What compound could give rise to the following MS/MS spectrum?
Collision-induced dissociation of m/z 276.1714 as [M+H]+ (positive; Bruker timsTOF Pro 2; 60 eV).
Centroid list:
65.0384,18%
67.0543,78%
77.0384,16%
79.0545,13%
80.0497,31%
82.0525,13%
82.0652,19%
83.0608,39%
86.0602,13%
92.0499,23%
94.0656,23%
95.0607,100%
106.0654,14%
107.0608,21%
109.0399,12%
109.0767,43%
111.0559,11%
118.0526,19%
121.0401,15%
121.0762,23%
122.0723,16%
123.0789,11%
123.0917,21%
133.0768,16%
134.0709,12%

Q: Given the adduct [M+H]+, what is the neutral mass? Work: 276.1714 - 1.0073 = 275.1641 Da.
9 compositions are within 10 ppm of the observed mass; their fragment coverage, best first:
C15H21N3O2 +2.7 ppm, 100%
C8H18FN9O +8.3 ppm, 93%
C8H21N9S +0.2 ppm, 84%
Best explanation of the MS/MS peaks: C15H21N3O2 (+2.7 ppm, RDBE 7).
Breaking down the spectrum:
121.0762 C7H9N2+, loss of C8H13NO2
109.0767 C6H9N2+, loss of C9H13NO2
95.0607 C5H7N2+, loss of C10H15NO2
92.0499 C6H6N+, loss of C9H16N2O2
83.0608 C4H7N2+, loss of C11H15NO2
80.0497 C5H6N+, loss of C10H16N2O2
67.0543 C5H7+, loss of C10H15N3O2
Substructure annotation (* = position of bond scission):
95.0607 *C(*)c1cnn(C)c1
83.0608 *c1cnn(C)c1
67.0543 *C1C=CCC1
Candidate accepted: Cn1cc(C2OCCC2NC(=O)CC2C=CCC2)cn1, C15H21N3O2.
